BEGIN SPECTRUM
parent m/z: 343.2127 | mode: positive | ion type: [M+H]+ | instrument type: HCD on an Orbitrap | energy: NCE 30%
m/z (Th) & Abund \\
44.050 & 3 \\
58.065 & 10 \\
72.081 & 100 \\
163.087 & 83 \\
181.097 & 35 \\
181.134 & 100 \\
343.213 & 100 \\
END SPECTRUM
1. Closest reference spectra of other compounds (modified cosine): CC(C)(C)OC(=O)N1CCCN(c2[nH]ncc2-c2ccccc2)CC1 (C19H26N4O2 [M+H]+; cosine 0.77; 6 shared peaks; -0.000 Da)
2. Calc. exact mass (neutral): 342.2056
3. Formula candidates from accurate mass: C19H26N4O2 (-0.4 ppm), C10H28FN8O2P (-0.8 ppm), C14H27ClN8 (+2.1 ppm); 17 CHNOPSFCl formulas within 5 ppm
4. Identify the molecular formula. C19H26N4O2
5. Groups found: amide; tertiary amine; benzene ring; pyrazole
6. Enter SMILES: CN(C)CCOc1ccc(NC(=O)c2n[nH]c3c2CCCCC3)cc1
